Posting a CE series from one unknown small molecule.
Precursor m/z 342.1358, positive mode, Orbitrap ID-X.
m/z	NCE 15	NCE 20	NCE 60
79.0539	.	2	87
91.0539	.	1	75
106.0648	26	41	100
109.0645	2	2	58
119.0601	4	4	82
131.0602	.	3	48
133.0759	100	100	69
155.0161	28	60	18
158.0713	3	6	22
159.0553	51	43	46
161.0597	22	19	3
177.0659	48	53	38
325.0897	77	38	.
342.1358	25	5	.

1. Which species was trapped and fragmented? [M+H]+
2. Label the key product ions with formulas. 109.0645 C7H9O+; 106.0648 C7H8N+; 91.0539 C7H7+; 79.0539 C6H7+
3. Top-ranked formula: C17H16FN5O2
4. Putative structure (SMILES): Cc1ccc(-n2nnc(C(=O)NCCOc3ccc(F)cc3)n2)cc1
